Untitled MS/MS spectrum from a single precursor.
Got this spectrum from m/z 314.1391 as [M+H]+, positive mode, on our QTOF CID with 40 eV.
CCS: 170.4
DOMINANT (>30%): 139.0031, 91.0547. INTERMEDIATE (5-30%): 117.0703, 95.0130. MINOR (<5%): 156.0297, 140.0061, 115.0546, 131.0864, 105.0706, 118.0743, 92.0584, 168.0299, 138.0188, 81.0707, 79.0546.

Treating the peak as [M+H]+ leaves a neutral of 314.1391 - 1.0073 = 313.1318 Da.
How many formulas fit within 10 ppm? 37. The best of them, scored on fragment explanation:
C18H19NO4 +1.3 ppm, 95%
C13H22F3NO2S -1.6 ppm, 56%
C16H21F2NOS +2.0 ppm, 92%
C15H20FNO5 -2.3 ppm, 95%
C15H23NO4S -9.4 ppm, 95%
Coverage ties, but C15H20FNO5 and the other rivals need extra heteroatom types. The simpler C18H19NO4 is right (+1.3 ppm; RDBE 10).
Working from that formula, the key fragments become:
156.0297 C6H6NO4+, loss of C12H14
139.0031 C6H3O4+, loss of C12H17N
131.0864 C10H11+, loss of C8H9NO4
117.0703 C9H9+, loss of C9H11NO4
115.0546 C9H7+, loss of C9H13NO4
95.0130 C5H3O2+, loss of C13H17NO2
91.0547 C7H7+, loss of C11H13NO4; benzyl/tropylium
Fragment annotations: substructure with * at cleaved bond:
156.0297 *N(*)C(=O)c1ccc(C(=O)O)o1
139.0031 *C(=O)c1ccc(C(=O)O)o1
131.0864 *CC(*)CCc1ccccc1
117.0703 *C(*)CCc1ccccc1
On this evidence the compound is 5-[2-(2-phenylethyl)pyrrolidine-1-carbonyl]furan-2-carboxylic acid (C18H19NO4), SMILES O=C(O)c1ccc(C(=O)N2CCCC2CCc2ccccc2)o1.
